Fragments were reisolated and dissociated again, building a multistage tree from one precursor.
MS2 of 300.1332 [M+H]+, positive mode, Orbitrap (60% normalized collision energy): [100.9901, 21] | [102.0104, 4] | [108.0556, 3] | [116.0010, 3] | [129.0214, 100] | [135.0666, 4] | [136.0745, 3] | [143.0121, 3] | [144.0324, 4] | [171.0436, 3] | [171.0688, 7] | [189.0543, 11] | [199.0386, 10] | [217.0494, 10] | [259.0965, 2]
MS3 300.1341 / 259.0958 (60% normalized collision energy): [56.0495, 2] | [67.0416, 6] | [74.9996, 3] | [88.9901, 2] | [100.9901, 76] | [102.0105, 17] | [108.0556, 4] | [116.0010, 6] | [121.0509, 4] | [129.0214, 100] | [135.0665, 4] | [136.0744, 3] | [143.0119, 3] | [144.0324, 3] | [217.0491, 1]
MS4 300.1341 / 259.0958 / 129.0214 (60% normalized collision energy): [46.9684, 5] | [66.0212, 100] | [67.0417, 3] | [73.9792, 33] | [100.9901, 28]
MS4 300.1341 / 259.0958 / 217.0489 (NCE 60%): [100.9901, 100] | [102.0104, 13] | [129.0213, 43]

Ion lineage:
C11H19ClN7O+, minus C3H5 gives C8H14ClN7O+, minus C3H6 gives C5H8ClN7O+
Question: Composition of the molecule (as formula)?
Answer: C11H18ClN7O
Question: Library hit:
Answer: EIPA
Question: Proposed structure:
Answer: NC(N)=NC(=O)c1nc(Cl)c(N(CC)C(C)C)nc1N
